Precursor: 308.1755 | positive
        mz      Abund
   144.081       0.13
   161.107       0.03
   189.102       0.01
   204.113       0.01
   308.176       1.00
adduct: [M+H]+
formula: C19H21N3O
groups: urea; benzene ring; pyridine; pyrrolidine
smiles: N(C(=O)N1CCC2Cc3ncccc3C21)C(C)c1ccccc1
instrument: Orbitrap ID-X
collision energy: NCE 20
